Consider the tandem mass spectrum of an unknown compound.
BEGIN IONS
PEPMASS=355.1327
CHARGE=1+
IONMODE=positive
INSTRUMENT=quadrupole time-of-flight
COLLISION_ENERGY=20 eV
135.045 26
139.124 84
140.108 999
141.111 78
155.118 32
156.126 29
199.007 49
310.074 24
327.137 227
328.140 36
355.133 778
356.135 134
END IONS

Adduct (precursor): [M+H]+. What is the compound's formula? C16H22N2O5S. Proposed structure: c12cccc(S(=O)(=O)N3CCN(CC)C(=O)C3(C)C)c1OCCO2.
